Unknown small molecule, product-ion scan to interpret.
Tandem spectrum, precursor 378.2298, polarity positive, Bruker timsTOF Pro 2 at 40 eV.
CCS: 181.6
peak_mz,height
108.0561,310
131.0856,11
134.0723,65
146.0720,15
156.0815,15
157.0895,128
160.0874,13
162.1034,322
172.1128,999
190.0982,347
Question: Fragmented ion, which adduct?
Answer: [M+H]+
Question: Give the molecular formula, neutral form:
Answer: C22H27N5O
Question: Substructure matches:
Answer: amide; aniline nitrogen; benzene ring; indole; piperidine
Question: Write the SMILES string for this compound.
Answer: Cc1ccc2c(CCNC(=O)C3CCN(c4cnccn4)CC3)cn(C)c2c1
